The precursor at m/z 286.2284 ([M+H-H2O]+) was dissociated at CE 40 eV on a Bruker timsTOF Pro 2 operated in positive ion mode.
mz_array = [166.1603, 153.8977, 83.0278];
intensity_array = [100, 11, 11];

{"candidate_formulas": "C15H30FN3O2 (-1.7 ppm), C18H29N3O (+2.1 ppm), C11H26FN9 (+7.2 ppm), C15H33N3OS (-9.1 ppm); 6 CHNOPSFCl formulas within 10 ppm", "formula": "C18H29N3O", "fragments": "166.1603 C11H20N+", "smiles": "OC(CN1CCCN(c2ccccn2)CC1)C1CCCCC1"}
